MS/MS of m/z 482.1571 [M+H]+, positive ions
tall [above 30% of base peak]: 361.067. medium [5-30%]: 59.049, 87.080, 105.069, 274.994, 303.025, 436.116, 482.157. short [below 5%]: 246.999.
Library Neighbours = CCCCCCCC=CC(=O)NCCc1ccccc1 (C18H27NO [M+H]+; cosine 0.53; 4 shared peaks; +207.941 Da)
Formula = C25H27N3O3S2
Smiles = CCOCCCn1c(SCC(=O)NCc2ccc(C)cc2)nc2c(sc3ccccc32)c1=O
Instrument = Orbitrap ID-X
Collision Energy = merged NCE 20/30
